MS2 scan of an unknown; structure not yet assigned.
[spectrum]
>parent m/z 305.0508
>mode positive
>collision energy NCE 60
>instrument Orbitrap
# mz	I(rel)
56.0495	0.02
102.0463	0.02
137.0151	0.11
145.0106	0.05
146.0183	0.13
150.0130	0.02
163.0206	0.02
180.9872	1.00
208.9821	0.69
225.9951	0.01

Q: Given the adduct [M+H]+, what is the neutral mass? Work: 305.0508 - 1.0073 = 304.0435 Da.
Of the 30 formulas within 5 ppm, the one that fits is C15H13ClN2OS (-0.6 ppm, RDBE 10).
Reading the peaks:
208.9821 C10H6ClOS+, loss of C5H8N2
180.9872 C9H6ClS+, loss of C6H8N2O
146.0183 C9H6S+, loss of C6H8ClN2O
145.0106 C9H5S+, loss of C6H9ClN2O
Output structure Cc1ccc2c(Cl)c(C(=O)n3nc(C)cc3C)sc2c1, formula C15H13ClN2OS.
